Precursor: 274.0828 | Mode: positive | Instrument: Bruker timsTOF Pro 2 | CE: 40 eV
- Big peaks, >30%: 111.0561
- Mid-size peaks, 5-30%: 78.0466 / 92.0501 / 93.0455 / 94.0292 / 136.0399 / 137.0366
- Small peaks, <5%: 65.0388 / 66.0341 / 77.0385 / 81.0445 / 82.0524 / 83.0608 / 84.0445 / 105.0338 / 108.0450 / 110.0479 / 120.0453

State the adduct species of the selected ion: [M+H]+
Determine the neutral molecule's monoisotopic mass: 273.0750
Which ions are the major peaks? 137.0366 C6H5N2O2+, 136.0399 C7H6NO2+, 111.0561 C5H7N2O+, 94.0292 C5H4NO+, 78.0466 C6H6+
Loss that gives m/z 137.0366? C7H7NO2
Top-ranked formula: C13H11N3O4
Note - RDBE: 10
Canonical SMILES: O=C(Cc1ccccc1[N+](=O)[O-])Nc1ncccc1O
Name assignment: N-(3-hydroxypyridin-2-yl)-2-(2-nitrophenyl)acetamide
